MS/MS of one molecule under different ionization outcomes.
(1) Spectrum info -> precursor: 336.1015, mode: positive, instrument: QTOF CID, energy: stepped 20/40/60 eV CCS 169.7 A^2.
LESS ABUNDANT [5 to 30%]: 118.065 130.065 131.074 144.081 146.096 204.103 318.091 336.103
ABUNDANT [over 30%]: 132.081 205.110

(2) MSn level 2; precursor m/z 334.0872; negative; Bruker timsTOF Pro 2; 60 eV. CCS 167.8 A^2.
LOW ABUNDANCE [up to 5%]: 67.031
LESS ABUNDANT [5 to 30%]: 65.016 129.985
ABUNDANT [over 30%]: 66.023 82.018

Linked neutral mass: 335.0942 from 336.1015 as [M+H]+, 335.0945 from 334.0872 as [M-H]-
formula	C15H17N3O4S
fragments	from the [M+H]+ precursor, 205.110 C12H15NO2+; 144.081 C10H10N+; 132.081 C9H10N+; 130.065 C9H8N+; 118.065 C8H8N+
smiles	O=C(O)CCC1Cc2ccccc2N(S(=O)(=O)c2c[nH]cn2)C1
name	3-[1-(1H-imidazole-4-sulfonyl)-1,2,3,4-tetrahydroquinolin-3-yl]propanoic acid
